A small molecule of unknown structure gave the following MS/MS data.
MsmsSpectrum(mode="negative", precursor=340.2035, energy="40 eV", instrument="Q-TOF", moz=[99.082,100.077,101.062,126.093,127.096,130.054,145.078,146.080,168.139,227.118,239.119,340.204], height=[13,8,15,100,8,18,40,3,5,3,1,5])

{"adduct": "[M-H]-", "formula": "C20H27N3O2", "name": "1-(2,2-dimethylpropanoyl)-N-(1-methyl-1H-indol-6-yl)piperidine-3-carboxamide", "smiles": "Cn1ccc2ccc(NC(=O)C3CCCN(C(=O)C(C)(C)C)C3)cc21"}
